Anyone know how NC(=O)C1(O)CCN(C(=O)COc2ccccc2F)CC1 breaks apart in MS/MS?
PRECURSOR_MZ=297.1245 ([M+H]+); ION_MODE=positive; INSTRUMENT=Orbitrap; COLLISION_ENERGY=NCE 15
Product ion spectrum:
strong (>30%): 297.125
medium (5-30%): 252.103 109.076 127.087
weak (<5%): 98.060 157.097 110.060 170.061
